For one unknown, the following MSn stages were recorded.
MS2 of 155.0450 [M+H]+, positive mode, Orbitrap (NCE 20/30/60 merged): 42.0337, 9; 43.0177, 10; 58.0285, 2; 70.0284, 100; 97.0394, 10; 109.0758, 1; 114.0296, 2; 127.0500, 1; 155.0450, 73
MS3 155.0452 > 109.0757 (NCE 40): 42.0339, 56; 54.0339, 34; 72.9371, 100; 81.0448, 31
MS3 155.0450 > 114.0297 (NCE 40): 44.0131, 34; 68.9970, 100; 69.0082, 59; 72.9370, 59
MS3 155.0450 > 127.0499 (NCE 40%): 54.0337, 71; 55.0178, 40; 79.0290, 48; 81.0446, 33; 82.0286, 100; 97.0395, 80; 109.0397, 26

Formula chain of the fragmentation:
C6H7N2O3+ -(CO)-> C5H7N2O2+
Question: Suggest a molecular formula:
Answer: C6H6N2O3
Question: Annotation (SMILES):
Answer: O=C(O)Cn1cnccc1=O
